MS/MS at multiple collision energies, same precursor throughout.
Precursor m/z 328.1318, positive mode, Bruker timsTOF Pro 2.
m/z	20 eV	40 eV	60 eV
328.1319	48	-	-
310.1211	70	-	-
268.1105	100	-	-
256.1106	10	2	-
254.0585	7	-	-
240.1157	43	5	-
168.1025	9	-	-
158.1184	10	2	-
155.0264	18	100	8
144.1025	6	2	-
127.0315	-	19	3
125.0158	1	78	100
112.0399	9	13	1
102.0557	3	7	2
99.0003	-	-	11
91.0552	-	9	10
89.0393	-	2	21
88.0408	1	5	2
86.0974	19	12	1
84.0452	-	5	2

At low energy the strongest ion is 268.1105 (C14H19ClNO2+), but at high energy 125.0158 (C7H6Cl+) outgrows it.
Which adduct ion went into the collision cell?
[M+H]+
Fragment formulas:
310.1211 C16H21ClNO3+; 268.1105 C14H19ClNO2+; 256.1106 C13H19ClNO2+; 240.1157 C13H19ClNO+; 158.1184 C8H16NO2+; 155.0264 C8H8ClO+; 127.0315 C7H8Cl+; 125.0158 C7H6Cl+
Formula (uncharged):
C16H22ClNO4
Structural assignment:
O=C(COc1cccc(Cl)c1C)N(CCC(=O)O)CC(C)C
